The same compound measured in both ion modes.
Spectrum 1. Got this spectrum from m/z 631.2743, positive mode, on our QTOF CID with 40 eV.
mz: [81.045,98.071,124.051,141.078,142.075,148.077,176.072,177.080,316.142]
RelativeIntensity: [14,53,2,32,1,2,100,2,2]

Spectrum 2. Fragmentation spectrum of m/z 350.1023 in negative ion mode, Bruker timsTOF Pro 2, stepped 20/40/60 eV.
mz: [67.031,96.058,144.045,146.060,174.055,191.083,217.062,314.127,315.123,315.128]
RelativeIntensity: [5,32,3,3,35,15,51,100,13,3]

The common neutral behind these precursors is 315.1335 from 631.2743 as [2M+H]+, 315.1329 from 350.1023 as [M+Cl]-.
What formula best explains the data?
C15H17N5O3
MS2 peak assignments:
from the [M+Cl]- precursor, 314.127 C15H16N5O3-, 217.062 C11H9N2O3-, 191.083 C10H11N2O2-, 96.058 C4H6N3-, 67.031 C3H3N2-
Output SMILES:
CC(NC(=O)NCc1cc[nH]n1)c1ccc2c(c1)NC(=O)CO2
